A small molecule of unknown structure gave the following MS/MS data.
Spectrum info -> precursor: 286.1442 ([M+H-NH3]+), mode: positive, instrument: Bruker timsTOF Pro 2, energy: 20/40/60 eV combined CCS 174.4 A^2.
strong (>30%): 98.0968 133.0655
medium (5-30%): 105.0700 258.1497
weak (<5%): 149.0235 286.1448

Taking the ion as [M+H-NH3]+, the neutral mass is 286.1442 + 16.0193 = 302.1635 Da.
Note: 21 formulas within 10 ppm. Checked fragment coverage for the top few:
C10H22N8OS -0.8 ppm, 100%
C17H22N2O3 +1.4 ppm, 100%
C12H23ClN6O +4.3 ppm, 100%
C11H23N6O2P +4.8 ppm, 100%
Rather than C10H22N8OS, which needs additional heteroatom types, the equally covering C17H22N2O3 is selected (+1.4 ppm, RDBE 8).
So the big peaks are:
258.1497 C16H20NO2+, loss of carbon monoxide (CO)
133.0655 C9H9O+, loss of C8H11NO2
105.0700 C8H9+, loss of C9H11NO3
98.0968 C6H12N+, loss of C11H8O3
On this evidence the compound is 1-[2-(2,3-dihydro-1-benzofuran-5-yl)acetyl]-4-methylpiperidine-2-carboxamide (C17H22N2O3), SMILES CC1CCN(C(=O)Cc2ccc3c(c2)CCO3)C(C(N)=O)C1.
